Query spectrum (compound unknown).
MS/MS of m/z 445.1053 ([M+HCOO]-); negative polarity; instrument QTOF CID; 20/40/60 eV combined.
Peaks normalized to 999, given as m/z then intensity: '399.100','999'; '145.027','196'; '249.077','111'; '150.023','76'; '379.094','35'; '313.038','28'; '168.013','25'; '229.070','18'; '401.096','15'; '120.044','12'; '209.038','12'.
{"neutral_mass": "400.1068", "precursor_ion": "C19H20F3N2O5S-", "formula": "C18H19F3N2O3S", "smiles": "O=S(=O)(c1cccc(NCc2ccc(C(F)(F)F)cc2)c1)N1CCOCC1"}
